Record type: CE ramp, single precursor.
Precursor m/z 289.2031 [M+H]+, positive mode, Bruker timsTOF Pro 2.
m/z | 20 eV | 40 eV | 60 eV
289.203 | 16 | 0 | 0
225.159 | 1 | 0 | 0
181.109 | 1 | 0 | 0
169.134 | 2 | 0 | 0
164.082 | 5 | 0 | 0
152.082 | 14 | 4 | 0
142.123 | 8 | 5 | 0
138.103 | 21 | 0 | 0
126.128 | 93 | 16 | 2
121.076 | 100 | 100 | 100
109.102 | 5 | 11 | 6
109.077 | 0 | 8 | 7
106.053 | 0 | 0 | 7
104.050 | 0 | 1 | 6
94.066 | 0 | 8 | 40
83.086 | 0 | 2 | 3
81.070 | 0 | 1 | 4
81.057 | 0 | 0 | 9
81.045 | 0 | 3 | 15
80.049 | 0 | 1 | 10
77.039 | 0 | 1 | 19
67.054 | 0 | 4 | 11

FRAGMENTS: 152.082 C7H10N3O+, 138.103 C7H12N3+, 126.128 C8H16N+, 121.076 C7H9N2+, 109.102 C8H13+, 94.066 C6H8N+, 81.045 C4H5N2+, 80.049 C5H6N+
FORMULA: C16H24N4O
SMILES: C1CCCCC12CC2NC(=O)NC1CCCc2cn[nH]c21
